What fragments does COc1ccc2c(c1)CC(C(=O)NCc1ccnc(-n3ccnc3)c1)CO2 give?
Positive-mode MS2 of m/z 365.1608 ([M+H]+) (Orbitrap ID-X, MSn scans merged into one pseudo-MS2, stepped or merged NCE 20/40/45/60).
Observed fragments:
55.0178; 15 C3H3O+
80.0494; 6 C5H6N+
96.0443; 2 C5H6NO+
107.0603; 11 C6H7N2+
117.0447; 5 C7H5N2+
121.0760; 2 C7H9N2+
131.0604; 6 C8H7N2+
132.0682; 3 C8H8N2+
135.0553; 2 C7H7N2O+
146.0713; 7 C8H8N3+
158.0713; 20 C9H8N3+
159.0791; 12 C9H9N3+
163.0754; 3 C10H11O2+
173.0823; 9 C9H9N4+
175.0979; 12 C9H11N4+
229.1086; 100 C12H13N4O+
365.1604; 20 C20H21N4O3+
